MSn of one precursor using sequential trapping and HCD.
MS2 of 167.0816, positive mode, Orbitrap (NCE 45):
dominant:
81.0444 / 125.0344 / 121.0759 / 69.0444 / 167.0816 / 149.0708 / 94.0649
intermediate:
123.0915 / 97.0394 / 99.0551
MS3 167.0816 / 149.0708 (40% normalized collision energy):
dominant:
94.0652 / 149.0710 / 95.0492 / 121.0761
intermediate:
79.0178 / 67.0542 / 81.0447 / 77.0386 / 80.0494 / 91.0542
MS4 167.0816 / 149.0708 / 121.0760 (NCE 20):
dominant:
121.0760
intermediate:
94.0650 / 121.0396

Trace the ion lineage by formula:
C8H11N2O2+, minus H2O gives C8H9N2O+, minus CO gives C7H9N2+
{"adduct": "[M+H]+", "formula": "C8H10N2O2", "smiles": "O=C(O)c1cnn2c1CCCC2"}
